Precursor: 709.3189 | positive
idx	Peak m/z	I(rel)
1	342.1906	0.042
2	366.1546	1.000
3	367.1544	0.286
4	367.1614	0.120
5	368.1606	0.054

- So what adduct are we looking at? [2M+Na]+
- What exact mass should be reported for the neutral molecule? 343.1644
- Determine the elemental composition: C17H21N5O3
- Major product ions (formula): 366.1546 C17H21N5NaO3+
- Instrument: Bruker timsTOF Pro 2
- Collision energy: 60 eV
- CCS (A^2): 252.4
